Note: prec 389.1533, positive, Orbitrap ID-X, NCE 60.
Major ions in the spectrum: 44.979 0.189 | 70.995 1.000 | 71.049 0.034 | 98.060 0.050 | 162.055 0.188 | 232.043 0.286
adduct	[M+H]+
formula	C20H24N2O4S
smiles	COC(=O)c1ccc(-c2nc(CN3CCOC(C4CCCO4)C3)cs2)cc1
